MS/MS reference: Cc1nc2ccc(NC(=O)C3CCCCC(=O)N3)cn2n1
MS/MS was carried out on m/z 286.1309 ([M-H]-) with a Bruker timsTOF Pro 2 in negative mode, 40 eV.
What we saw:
Peak m/z,I,ion
78.023,5,C4H2N2-
80.050,6,C5H6N-
82.065,8,C5H8N-
108.046,4,C6H6NO-
132.058,3,C7H6N3-
138.057,5,C7H8NO2-
147.067,100,C7H7N4-
286.132,17,C14H16N5O2-
